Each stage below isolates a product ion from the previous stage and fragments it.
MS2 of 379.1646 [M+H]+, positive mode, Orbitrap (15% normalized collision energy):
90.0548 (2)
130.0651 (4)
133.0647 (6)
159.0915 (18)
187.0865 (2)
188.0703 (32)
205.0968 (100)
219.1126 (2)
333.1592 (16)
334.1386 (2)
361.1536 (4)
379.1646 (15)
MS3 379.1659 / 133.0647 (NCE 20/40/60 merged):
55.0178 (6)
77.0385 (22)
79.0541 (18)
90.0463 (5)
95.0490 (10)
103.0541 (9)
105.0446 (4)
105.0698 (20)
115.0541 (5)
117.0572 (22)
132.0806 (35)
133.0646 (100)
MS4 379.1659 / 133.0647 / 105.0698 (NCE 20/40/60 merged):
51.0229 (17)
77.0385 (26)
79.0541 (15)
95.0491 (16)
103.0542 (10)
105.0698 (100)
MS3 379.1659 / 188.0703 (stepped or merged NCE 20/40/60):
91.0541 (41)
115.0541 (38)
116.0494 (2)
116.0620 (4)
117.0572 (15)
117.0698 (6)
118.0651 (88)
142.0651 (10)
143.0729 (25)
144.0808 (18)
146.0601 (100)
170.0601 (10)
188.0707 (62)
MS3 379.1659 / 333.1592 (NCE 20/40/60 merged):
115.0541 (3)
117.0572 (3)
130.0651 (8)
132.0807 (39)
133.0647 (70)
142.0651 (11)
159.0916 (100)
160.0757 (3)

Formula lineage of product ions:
C22H23N2O4+, minus C13H14N2O3 gives C9H9O+, minus CO gives C8H9+
C22H23N2O4+, minus C11H13NO2 gives C11H10NO2+
C22H23N2O4+, minus CH2O2 gives C21H21N2O2+
Q: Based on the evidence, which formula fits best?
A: C22H22N2O4
Q: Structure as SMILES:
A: O=C(CCc1ccc2c(c1)CCO2)NC(Cc1c[nH]c2ccccc12)C(=O)O
